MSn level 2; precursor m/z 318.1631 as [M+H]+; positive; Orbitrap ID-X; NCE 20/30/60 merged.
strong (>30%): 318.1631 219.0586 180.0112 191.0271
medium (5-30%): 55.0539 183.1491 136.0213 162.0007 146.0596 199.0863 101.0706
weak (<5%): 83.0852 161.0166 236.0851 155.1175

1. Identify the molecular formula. C17H23N3OS
2. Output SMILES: O=C(NCCCNC1CCCCC1)c1nc2ccccc2s1
